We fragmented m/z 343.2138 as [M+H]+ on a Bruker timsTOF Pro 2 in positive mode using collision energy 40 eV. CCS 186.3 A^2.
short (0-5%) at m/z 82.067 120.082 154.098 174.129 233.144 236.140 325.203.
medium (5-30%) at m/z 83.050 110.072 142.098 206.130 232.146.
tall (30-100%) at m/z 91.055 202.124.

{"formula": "C19H26N4O2", "smiles": "COCCn1ccc(NC(=O)C2CN(Cc3ccccc3)CC2C)n1"}
